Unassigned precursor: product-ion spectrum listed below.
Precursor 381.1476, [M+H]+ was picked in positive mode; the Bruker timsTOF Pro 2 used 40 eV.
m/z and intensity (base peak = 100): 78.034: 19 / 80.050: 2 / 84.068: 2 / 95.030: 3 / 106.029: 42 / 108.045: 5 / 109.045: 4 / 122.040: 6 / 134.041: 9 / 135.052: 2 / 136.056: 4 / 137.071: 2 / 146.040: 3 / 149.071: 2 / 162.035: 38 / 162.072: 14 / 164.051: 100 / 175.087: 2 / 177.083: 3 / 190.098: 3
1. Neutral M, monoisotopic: 380.1397
2. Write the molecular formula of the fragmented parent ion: C19H18FN6O2+
3. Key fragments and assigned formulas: 190.098 C10H12N3O+, 109.045 C7H6F+, 108.045 C6H6NO+, 106.029 C6H4NO+, 95.030 C6H4F+, 78.034 C5H4N+
4. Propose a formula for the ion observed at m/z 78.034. C5H4N+
5. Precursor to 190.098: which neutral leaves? C9H6FN3O
6. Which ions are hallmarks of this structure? 109.045 = fluorobenzyl
7. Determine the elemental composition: C19H17FN6O2
8. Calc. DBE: 14
9. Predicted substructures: amide, benzene ring, pyridine, piperazine, aryl fluoride
10. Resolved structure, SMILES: O=C(c1cccnc1)N1CCN(C(=O)c2cn(-c3ccc(F)cc3)nn2)CC1
